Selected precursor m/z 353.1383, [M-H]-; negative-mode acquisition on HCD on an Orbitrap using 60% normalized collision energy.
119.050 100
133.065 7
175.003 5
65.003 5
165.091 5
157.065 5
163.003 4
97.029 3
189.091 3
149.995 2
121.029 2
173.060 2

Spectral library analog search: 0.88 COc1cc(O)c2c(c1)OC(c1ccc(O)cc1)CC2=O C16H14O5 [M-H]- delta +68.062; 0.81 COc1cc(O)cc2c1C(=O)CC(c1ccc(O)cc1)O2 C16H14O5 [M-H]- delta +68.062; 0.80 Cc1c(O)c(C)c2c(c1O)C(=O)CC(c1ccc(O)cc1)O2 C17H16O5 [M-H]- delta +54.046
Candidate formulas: C15H15FN10 (-2.7 ppm), C13H23F5O5 (-2.8 ppm), C21H22O5 (-3.2 ppm), C19H21F3O3 (+3.7 ppm), C12H24F2N6S2 (-4.6 ppm); 38 CHNOPSFCl formulas within 5 ppm
What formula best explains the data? C21H22O5
Assign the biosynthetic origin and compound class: Shikimates and Phenylpropanoids; Flavonoids
Compound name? Isoxanthohumol(Sophora)
Proposed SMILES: COc1cc(O)c(CC=C(C)C)c2c1C(=O)CC(c1ccc(O)cc1)O2
